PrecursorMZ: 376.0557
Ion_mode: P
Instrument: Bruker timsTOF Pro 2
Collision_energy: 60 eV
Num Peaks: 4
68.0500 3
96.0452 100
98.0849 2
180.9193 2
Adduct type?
[M+H]+
Possible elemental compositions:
C21H14NO2PS (+0.4 ppm), C14H18ClN3O3S2 (+1.6 ppm), C13H15Cl2N5O4 (-4.5 ppm), C25H10ClNO (+8.9 ppm); 172 CHNOPSFCl formulas within 10 ppm
Neutral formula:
C14H18ClN3O3S2
Which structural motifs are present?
tertiary amine, sulfonamide, thiophene, aryl chloride
Identify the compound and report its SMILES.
Cc1ncc(CN2CCCN(S(=O)(=O)c3ccc(Cl)s3)CC2)o1
